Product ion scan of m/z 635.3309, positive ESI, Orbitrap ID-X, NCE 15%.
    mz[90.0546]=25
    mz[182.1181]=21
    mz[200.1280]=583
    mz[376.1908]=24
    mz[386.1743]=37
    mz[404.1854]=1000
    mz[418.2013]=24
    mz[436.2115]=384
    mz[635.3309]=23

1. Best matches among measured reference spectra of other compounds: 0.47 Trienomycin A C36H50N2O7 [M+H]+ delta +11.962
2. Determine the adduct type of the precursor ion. [M+H-H2O]+
3. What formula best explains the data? C36H48N2O9
4. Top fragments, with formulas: 436.2115 C26H30NO5+; 404.1854 C25H26NO4+; 200.1280 C10H18NO3+
5. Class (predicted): Organic acids and derivatives / Carboxylic acids and derivatives
6. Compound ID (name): Hydroxymycotrienin A
7. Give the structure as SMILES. COC1C=CC=CC=CCC(OC(=O)C(C)NC(=O)C2CCCCC2)C(C)C(O)C(C)=CCCC2=C(O)C(=O)C=C(NC(=O)C1)C2=O
